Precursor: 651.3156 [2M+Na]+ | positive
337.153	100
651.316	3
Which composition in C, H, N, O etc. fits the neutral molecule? C18H22N2O3
Fragment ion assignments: 337.153 C18H22N2NaO3+
Equivalents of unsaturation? 9
Instrument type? Bruker timsTOF Pro 2
CE: 20 eV
CCS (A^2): 246.1
